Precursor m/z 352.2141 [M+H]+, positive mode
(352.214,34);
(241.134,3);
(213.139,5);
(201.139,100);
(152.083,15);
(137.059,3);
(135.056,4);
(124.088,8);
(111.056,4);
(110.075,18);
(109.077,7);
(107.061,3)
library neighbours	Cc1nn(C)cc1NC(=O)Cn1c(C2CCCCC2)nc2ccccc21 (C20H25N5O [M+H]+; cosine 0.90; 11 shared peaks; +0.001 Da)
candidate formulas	C17H34FNOS2 (+0.7 ppm), C20H25N5O (+2.6 ppm), C16H30FNO6 (+3.2 ppm), C12H29N7O3S (+4.5 ppm); 22 CHNOPSFCl formulas within 10 ppm
formula	C20H25N5O
fragments	241.134 C15H17N2O+; 213.139 C14H17N2+; 201.139 C13H17N2+; 152.083 C7H10N3O+; 137.059 C6H7N3O+; 135.056 C7H7N2O+; 124.088 C6H10N3+
smiles	Cc1c(NC(=O)Cn2c(C3CCCCC3)nc3ccccc32)cnn1C
name	2-(2-cyclohexyl-1H-1,3-benzodiazol-1-yl)-N-(1,5-dimethyl-1H-pyrazol-4-yl)acetamide
instrument	Bruker timsTOF Pro 2
collision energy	40 eV
ccs	189.6
